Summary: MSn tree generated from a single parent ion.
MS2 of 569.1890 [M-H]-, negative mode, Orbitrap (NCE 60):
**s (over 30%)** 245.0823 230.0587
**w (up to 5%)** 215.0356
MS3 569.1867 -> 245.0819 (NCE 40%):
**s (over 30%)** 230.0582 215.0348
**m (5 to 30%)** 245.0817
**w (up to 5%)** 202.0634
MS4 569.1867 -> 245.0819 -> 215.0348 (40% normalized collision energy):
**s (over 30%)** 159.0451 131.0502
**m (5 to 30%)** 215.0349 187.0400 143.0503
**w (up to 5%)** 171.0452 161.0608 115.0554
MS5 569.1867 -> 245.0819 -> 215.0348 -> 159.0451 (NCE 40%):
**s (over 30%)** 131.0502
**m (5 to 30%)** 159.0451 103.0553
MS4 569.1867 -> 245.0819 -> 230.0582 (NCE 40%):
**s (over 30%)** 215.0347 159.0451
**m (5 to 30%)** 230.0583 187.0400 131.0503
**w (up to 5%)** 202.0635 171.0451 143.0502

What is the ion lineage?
C26H33O14- -(C12H20O10)-> C14H13O4- -(C2H6)-> C12H7O4- -(C2O2)-> C10H7O2-
C26H33O14- -(C12H20O10)-> C14H13O4- -(CH3)-> C13H10O4-
1. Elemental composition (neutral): C26H34O14
2. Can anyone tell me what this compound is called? Torachrysone gentiobioside
3. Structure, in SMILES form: COc1cc(OC2OC(COC3OC(CO)C(O)C(O)C3O)C(O)C(O)C2O)c2c(O)c(C(C)=O)c(C)cc2c1
4. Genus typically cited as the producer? Senna
